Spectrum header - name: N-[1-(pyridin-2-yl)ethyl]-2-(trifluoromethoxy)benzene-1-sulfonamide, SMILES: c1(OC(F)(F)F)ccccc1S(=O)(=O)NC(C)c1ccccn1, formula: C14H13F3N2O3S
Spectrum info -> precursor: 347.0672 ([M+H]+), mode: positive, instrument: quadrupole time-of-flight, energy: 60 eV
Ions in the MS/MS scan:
106.066 (100), 79.055 (2), 78.035 (46), 77.039 (5)
